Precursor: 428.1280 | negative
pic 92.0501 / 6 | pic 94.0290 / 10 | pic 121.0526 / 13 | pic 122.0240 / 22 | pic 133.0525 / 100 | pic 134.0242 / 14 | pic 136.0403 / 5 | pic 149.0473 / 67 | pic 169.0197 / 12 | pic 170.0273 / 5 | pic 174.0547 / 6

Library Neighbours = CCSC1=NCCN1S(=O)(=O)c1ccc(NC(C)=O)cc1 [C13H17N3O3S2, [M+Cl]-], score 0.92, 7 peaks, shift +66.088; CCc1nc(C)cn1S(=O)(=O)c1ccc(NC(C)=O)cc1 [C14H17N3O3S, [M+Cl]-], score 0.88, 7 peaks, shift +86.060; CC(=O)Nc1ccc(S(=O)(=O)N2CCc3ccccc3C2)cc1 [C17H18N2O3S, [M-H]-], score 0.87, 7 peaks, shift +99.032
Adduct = [M-H]-
Neutral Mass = 429.1358
Candidate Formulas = C10H27F3N7O2PS2 (-1.1 ppm), C21H23N3O5S (-1.3 ppm), C22H25ClN3O2P (-4.7 ppm), C17H24F5N3S2 (+4.9 ppm); 101 CHNOPSFCl formulas within 5 ppm
Formula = C21H23N3O5S
Precursor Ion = C21H22N3O5S-
Class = Benzenoids > Benzene and substituted derivatives
Smiles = COc1ccc2c(c1)C1(CCN(S(=O)(=O)c3ccc(NC(C)=O)cc3)C1)C(=O)N2C
Name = N-[4-({5-METHOXY-1-METHYL-2-OXO-1,2-DIHYDROSPIRO[INDOLE-3,3'-PYRROLIDIN]-1'-YL}SULFONYL)PHENYL]ACETAMIDE
Instrument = Orbitrap ID-X
Collision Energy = 60% (normalized)
